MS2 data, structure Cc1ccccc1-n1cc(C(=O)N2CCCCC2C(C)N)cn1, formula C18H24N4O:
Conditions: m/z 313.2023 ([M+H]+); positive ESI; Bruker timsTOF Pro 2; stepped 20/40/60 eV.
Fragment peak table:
peak_mz | I
91.0546 | 6
95.0859 | 9
103.0546 | 3
112.1126 | 20
130.0659 | 10
142.0530 | 6
157.0765 | 5
158.0606 | 3
159.0571 | 4
185.0721 | 100
296.1769 | 66
313.2031 | 87
Ion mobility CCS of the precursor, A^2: 185.7
